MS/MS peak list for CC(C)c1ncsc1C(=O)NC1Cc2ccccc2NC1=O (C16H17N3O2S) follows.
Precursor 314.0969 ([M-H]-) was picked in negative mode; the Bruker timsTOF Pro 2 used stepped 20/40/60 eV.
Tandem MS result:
low (≤ 5 %) at m/z 84.0071 [C3H2NO2-] 132.0443 [C8H6NO-].
mid (5–30 %) at m/z 84.0043 126.0381 [C6H8NS-] 144.0457 [C9H6NO-].
high (> 30 %) at m/z 99.0278 159.0563 [C9H7N2O-] 187.0509 [C10H7N2O2-] 314.0974 [C16H16N3O2S-].
CCS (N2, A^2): 177.9
